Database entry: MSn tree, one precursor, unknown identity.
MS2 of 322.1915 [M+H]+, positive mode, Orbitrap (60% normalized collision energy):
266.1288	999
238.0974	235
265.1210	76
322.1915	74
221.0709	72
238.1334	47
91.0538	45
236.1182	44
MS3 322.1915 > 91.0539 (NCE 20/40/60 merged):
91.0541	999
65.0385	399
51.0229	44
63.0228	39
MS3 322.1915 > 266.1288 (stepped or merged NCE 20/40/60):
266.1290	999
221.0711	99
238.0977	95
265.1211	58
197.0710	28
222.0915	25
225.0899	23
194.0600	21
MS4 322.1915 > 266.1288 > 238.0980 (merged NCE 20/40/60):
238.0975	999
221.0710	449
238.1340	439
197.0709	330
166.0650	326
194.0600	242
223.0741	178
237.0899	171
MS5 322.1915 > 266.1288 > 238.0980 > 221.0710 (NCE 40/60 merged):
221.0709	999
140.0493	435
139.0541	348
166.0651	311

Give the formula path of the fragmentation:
C20H24N3O+ -(C13H17N3O)-> C7H7+
C20H24N3O+ -(C4H8)-> C16H16N3O+ -(C2H4)-> C14H12N3O+ -(H3N)-> C14H9N2O+
Q: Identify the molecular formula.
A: C20H23N3O
Q: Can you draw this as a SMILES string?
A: CCCCOc1ccc(-c2c(C#N)c(N)nc3c2CCCC3)cc1
